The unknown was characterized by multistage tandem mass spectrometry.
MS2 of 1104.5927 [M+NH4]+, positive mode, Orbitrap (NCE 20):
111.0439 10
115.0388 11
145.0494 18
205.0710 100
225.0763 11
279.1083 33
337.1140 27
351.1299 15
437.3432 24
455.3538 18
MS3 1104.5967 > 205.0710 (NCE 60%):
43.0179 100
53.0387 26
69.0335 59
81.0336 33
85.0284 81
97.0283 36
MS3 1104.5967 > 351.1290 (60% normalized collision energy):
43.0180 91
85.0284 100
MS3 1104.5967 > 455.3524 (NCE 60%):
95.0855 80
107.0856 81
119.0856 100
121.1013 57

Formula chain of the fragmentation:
C54H90NO22+ -(C46H77NO16)-> C8H13O6+
C54H90NO22+ -(C40H67NO12)-> C14H23O10+
C54H90NO22+ -(C24H43NO19)-> C30H47O3+
FORMULA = C54H86O22
CLASS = Lipids and lipid-like molecules > Prenol lipids > Terpene glycosides
SMILES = CC(=O)OC1C(O)COC(OC2C(C)OC(OC3C(OC4C(OC5CCC6(C)C(CCC7(C)C6CC=C6C8CC(C)(C)CCC8(C(=O)O)CCC67C)C5(C)CO)OC(CO)C(O)C4O)OCC(O)C3O)C(O)C2O)C1O
